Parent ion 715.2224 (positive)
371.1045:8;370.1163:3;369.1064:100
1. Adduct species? [2M+Na]+
2. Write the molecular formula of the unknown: C15H20F2N2O3S
3. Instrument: Bruker timsTOF Pro 2
4. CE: 40 eV
5. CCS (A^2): 256.7
